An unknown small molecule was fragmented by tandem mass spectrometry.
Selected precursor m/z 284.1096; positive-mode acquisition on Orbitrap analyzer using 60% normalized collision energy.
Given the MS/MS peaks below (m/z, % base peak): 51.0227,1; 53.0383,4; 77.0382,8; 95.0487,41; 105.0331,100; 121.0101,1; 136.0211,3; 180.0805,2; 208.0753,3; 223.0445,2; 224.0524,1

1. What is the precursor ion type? [M+H-H2O]+
2. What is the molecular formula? C17H19NO2S
3. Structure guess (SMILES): CC(C)n1cccc(C(O)CC(=O)c2ccccc2)c1=S
